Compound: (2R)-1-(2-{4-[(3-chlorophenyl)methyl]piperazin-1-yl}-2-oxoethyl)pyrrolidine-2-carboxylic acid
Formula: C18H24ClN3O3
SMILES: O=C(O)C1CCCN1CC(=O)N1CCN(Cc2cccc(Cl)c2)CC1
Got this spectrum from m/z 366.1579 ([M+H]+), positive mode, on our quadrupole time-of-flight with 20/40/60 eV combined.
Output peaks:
m/z	relative abundance
70.066	7
82.066	4
84.081	11
100.076	53
110.061	5
125.016	9
128.071	88
211.101	24
320.154	46
366.159	100
CCS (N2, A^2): 183.7
